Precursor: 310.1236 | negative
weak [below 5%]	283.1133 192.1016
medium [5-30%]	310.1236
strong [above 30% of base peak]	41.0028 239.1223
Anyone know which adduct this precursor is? [M-H]-. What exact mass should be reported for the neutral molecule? 311.1304. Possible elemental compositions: C14H21N3O3S (+1.7 ppm), C12H23F2N3S2 (+2.3 ppm), C9H16F3N7O2 (-2.8 ppm), C9H22ClN7OS (+4.4 ppm), C15H14FN7 (+4.5 ppm); 19 CHNOPSFCl formulas within 5 ppm. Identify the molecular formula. C14H21N3O3S. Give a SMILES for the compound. O=C(NCC1(N2CCOCC2)CCSCC1)c1ccno1. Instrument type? Orbitrap ID-X. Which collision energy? NCE 30.
